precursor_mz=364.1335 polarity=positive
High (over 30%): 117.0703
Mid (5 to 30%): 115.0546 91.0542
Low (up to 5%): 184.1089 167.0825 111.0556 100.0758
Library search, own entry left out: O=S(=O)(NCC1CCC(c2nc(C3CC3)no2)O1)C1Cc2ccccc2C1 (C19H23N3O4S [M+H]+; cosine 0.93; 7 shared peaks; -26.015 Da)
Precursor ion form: [M+H]+
Neutral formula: C17H21N3O4S
What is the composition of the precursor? C17H22N3O4S+
Best-matching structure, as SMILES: Cc1noc(C2CCC(CNS(=O)(=O)C3Cc4ccccc4C3)O2)n1
Title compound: N-{[(2R,5S)-5-(3-methyl-1,2,4-oxadiazol-5-yl)oxolan-2-yl]methyl}-2,3-dihydro-1H-indene-2-sulfonamide
Instrument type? Bruker timsTOF Pro 2
Which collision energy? 40 eV
CCS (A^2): 177.6
